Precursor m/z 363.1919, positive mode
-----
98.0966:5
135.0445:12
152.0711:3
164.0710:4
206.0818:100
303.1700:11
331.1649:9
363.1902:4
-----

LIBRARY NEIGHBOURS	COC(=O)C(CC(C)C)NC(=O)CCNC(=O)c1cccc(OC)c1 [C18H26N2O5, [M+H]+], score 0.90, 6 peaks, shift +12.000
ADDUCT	[M+H]+
FORMULA	C19H26N2O5
FRAGMENTS	331.1649 C18H23N2O4+; 303.1700 C17H23N2O3+; 206.0818 C11H12NO3+; 135.0445 C8H7O2+; 98.0966 C6H12N+
SMILES	C1(NC(=O)CCNC(=O)c2ccccc2OC)(C(=O)OC)CCCCC1
INSTRUMENT	Bruker timsTOF Pro 2
COLLISION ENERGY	20 eV
CCS	192.6
